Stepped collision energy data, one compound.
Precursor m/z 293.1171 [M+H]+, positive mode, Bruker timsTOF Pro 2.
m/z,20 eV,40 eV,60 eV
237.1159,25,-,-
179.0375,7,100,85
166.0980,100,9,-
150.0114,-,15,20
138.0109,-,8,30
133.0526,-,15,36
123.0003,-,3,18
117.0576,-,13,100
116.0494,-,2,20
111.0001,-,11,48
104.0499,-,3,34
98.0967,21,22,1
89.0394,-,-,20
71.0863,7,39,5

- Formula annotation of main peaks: 166.0980 C8H12N3O+; 138.0109 C7H5ClN+; 111.0001 C6H4Cl+; 104.0499 C7H6N+; 71.0863 C5H11+
- Top-ranked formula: C14H17ClN4O
- What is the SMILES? CC(C)CCn1cc(C(=O)Nc2ccccc2Cl)nn1
